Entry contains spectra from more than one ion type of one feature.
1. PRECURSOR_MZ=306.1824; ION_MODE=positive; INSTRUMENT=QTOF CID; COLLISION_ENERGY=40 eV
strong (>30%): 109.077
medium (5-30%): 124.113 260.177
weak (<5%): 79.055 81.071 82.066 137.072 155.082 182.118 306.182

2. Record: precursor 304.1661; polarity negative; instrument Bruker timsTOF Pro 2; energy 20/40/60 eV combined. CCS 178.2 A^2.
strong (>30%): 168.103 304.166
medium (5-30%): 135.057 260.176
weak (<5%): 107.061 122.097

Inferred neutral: 305.1751 from 306.1824 as [M+H]+; 305.1734 from 304.1661 as [M-H]-
formula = C16H23N3O3
fragments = from the [M-H]- precursor, 260.176 C15H22N3O-, 168.103 C9H14NO2-, 135.057 C7H7N2O-, 107.061 C6H7N2-
name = 1-[2-(3,5-dimethyl-1H-pyrazol-1-yl)acetyl]-octahydro-1H-indole-2-carboxylic acid
smiles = Cc1cc(C)n(CC(=O)N2C(C(=O)O)CC3CCCCC32)n1
